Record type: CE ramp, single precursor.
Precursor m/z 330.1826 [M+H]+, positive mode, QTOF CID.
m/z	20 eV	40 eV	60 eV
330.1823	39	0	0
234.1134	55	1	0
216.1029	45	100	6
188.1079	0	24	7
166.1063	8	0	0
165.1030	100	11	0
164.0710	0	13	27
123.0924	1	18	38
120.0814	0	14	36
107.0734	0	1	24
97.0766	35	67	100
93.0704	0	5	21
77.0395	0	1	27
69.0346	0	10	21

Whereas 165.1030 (C9H13N2O+) is the most intense fragment under gentle conditions, 97.0766 (C5H9N2+) prevails under harsh ones.
{"fragments": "234.1134 C13H16NO3+, 216.1029 C13H14NO2+, 188.1079 C12H14NO+, 165.1030 C9H13N2O+, 164.0710 C9H10NO2+, 123.0924 C7H11N2+, 120.0814 C8H10N+, 107.0734 C7H9N+", "formula": "C18H23N3O3", "smiles": "Cc1cc(C)n(C(C)CC(=O)Nc2cc(C(=O)O)c(C)cc2C)n1"}
